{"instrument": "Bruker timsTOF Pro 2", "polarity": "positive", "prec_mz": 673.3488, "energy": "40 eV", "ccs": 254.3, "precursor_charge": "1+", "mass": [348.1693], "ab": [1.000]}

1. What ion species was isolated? [2M+Na]+
2. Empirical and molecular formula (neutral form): C19H23N3O2
3. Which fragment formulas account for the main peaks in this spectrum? 348.1693 C19H23N3NaO2+
